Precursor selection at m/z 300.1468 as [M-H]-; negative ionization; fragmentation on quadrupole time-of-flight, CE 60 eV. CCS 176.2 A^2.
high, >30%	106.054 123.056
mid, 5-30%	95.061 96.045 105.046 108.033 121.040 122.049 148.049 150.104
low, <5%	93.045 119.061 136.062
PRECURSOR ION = C15H18N5O2-
FORMULA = C15H19N5O2
RDBE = 9
GROUPS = amide, piperidine, pyrazole
SMILES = Cc1nc(C(=O)N2CCCCC2c2cn[nH]c2)c(=O)[nH]c1C
